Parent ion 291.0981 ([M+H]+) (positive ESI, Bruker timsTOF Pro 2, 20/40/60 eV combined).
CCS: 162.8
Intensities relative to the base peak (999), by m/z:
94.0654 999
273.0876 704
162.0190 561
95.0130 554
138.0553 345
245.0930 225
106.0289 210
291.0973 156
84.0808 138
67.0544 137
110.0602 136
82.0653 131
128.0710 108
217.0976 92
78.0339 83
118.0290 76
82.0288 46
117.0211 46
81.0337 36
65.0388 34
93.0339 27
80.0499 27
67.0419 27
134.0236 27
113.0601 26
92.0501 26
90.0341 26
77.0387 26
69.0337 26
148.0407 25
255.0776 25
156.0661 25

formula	C14H14N2O5
smiles	O=C(O)C1CCCN(C(=O)c2cc(-c3ccco3)on2)C1
